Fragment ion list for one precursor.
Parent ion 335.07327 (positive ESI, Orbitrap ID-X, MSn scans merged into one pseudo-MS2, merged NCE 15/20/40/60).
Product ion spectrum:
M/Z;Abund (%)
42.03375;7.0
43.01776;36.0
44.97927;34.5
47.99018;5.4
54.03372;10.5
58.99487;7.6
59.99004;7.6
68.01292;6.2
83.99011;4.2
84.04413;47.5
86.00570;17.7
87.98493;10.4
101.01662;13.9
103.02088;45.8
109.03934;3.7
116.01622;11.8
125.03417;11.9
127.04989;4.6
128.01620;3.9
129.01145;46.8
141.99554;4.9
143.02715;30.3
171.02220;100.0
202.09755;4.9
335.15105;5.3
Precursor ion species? [M+H]+. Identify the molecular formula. C13H11FN6O2S. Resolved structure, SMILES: Cc1cc(NC(=O)CSc2nnnn2-c2ccccc2F)no1.
